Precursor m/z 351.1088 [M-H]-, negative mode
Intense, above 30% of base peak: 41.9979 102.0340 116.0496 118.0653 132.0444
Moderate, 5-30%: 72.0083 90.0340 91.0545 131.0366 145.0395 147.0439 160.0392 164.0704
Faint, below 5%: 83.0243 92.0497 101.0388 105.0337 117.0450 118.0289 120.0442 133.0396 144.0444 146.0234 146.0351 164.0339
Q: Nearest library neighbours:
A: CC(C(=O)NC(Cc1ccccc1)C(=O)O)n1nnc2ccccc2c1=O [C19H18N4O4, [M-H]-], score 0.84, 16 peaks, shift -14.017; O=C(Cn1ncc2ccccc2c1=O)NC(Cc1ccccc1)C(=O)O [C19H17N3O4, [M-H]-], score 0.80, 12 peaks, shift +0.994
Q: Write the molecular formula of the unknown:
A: C18H16N4O4
Q: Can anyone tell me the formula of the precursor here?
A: C18H15N4O4-
Q: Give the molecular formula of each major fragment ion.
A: 118.0653 C8H8N-, 116.0496 C8H6N-, 41.9979 CNO-
Q: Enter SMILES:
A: O=C(Cn1nnc2ccccc2c1=O)NC(Cc1ccccc1)C(=O)O
Q: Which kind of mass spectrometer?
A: Orbitrap ID-X
Q: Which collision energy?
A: 60% (normalized)
